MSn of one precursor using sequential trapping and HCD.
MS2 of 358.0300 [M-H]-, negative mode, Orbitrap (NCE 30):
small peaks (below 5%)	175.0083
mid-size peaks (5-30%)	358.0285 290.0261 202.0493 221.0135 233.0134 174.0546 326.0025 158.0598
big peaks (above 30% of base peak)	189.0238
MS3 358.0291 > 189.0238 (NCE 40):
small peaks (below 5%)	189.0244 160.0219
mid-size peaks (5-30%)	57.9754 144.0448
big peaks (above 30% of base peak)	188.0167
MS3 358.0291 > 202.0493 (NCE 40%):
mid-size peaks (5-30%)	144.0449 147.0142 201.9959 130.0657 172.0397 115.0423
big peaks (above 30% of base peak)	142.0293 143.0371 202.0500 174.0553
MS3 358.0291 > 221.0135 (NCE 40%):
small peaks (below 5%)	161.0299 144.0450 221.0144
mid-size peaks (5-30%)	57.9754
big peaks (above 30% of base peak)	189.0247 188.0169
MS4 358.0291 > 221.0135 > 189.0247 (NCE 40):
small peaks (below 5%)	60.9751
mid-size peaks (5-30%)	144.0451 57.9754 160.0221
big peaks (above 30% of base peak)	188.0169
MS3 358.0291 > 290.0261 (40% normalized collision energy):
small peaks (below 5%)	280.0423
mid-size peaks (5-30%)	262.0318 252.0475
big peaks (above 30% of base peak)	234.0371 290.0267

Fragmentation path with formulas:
C18H13ClNO3S- -(CH5ClO)-> C17H8NO2S-
formula	C18H14ClNO3S
smiles	COC(=O)C1C(=O)c2ccccc2N=C1SCc1ccccc1Cl
name	methyl 2-{[(2-chlorophenyl)methyl]sulfanyl}-4-oxo-1,4-dihydroquinoline-3-carboxylate
